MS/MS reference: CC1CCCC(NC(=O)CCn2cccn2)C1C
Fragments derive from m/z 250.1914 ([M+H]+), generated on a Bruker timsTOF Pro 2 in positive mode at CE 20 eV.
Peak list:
72.0458 : 4 [C3H6NO+]
111.1177 : 7 [C8H15+]
123.0562 : 42 [C6H7N2O+]
182.1546 : 100 [C11H20NO+]
250.1920 : 32 [C14H24N3O+]
CCS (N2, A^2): 162.9
